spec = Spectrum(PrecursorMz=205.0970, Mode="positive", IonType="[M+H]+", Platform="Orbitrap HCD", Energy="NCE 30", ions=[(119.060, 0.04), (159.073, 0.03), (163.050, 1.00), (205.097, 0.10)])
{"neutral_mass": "204.0899", "formula": "C11H12N2O2", "fragments": "163.050 C8H7N2O2+, 119.060 C7H7N2+", "neutral_losses": "C3H6 (propene) to 163.050", "smiles": "CC(C)n1cnc2cc(C(=O)O)ccc21"}
